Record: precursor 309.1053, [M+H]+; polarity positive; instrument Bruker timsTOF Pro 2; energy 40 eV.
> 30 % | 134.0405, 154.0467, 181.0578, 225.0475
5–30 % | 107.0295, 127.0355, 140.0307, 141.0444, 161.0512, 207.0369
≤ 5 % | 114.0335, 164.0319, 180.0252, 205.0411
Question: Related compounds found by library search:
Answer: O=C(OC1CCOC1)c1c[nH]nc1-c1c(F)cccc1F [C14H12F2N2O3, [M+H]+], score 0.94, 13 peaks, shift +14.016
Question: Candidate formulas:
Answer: C15H14F2N2O3 (+2.5 ppm), C20H17ClO (+4.0 ppm), C7H18F2N4O5S (+4.6 ppm), C9H15F2N6O2P (+5.9 ppm), C13H14ClFN6 (+9.0 ppm); 54 CHNOPSFCl formulas within 10 ppm
Question: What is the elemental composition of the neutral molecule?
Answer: C15H14F2N2O3
Question: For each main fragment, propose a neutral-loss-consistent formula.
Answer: 225.0475 C10H7F2N2O2+, 207.0369 C10H5F2N2O+, 181.0578 C9H7F2N2+, 161.0512 C9H6FN2+, 141.0444 C9H5N2+
Question: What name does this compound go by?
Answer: oxan-4-yl 3-(2,6-difluorophenyl)-1H-pyrazole-4-carboxylate
Question: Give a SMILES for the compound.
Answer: O=C(OC1CCOCC1)c1c[nH]nc1-c1c(F)cccc1F
